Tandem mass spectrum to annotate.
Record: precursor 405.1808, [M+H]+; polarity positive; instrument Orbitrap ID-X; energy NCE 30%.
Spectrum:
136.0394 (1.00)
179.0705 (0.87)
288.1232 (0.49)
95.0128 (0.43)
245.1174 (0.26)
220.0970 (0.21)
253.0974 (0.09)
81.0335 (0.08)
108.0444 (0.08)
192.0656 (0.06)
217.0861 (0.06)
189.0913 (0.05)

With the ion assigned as [M+H]+, the free molecule has mass 405.1808 - 1.0073 = 404.1735.
5 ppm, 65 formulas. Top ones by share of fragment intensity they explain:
C24H24N2O4 -0.2 ppm, 100%
C15H26FN6O4P -0.5 ppm, 97%
C14H22F2N8O4 +0.8 ppm, 100%
C21H25FN2O5 -3.0 ppm, 100%
Result: C24H24N2O4 (-0.2 ppm, RDBE 14). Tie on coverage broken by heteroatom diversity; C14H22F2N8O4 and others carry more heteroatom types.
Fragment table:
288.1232 C16H18NO4+, loss of C8H7N
253.0974 C15H13N2O2+, loss of C9H12O2
220.0970 C12H14NO3+, loss of C12H11NO
136.0394 C7H6NO2+, loss of C17H19NO2
108.0444 C6H6NO+, loss of C18H19NO3
95.0128 C5H3O2+, loss of C19H22N2O2
Fragment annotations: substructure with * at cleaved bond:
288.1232 *C(CNC(=O)c1ccco1)c1ccc(OCC)c(OC)c1
253.0974 *C(CNC(=O)c1ccco1)c1c[nH]c2ccccc12
220.0970 *C(=O)NCC(*)c1ccc(OCC)c(OC)c1
136.0394 *C(*)CNC(=O)c1ccco1
Confirmed: CCOc1ccc(C(CNC(=O)c2ccco2)c2c[nH]c3ccccc23)cc1OC (C24H24N2O4).
